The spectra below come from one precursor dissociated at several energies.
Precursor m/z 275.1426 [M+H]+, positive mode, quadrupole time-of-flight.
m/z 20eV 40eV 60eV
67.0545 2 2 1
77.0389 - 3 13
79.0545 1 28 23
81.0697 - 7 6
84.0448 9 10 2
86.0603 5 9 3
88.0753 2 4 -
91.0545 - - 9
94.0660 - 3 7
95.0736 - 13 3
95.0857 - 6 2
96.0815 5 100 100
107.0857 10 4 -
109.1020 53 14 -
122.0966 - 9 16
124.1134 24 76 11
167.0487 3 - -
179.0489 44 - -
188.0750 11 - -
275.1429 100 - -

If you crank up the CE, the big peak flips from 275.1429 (C12H23N2O3S+) to 96.0815 (C6H10N+).
1. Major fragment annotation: 188.0750 C8H14NO2S+, 179.0489 C5H11N2O3S+, 124.1134 C8H14N+, 122.0966 C8H12N+, 109.1020 C8H13+, 96.0815 C6H10N+, 95.0736 C6H9N+, 84.0448 C4H6NO+
2. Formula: C12H22N2O3S
3. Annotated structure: O=S(=O)(N1CCOCC1)N1CCCC2CCCC21
4. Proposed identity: 4-{octahydro-1H-cyclopenta[b]pyridine-1-sulfonyl}morpholine
